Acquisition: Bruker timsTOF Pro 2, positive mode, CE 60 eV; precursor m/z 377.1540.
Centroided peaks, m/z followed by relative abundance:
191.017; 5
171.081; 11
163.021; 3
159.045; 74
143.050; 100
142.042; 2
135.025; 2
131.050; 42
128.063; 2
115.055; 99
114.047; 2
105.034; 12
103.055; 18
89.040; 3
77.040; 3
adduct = [M+H]+
formula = C19H24N2O4S
fragments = 171.081 C12H11O+; 143.050 C10H7O+; 115.055 C9H7+
diagnostic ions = 77.040 = phenyl
groups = lactam; sulfonamide; benzene ring
smiles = CCOc1ccc(S(=O)(=O)NC2CCN(C(C)C)C2=O)c2ccccc12
